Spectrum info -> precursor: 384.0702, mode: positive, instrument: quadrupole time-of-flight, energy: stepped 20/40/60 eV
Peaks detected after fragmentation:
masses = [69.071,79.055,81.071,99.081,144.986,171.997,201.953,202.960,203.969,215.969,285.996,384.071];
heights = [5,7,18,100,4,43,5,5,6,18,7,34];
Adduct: [M+H]+
Formula: C15H15ClFN5O2S
Smiles: Fc1cc(Cl)c2oc(SCc3nnnn3CC3CCOCC3)nc2c1
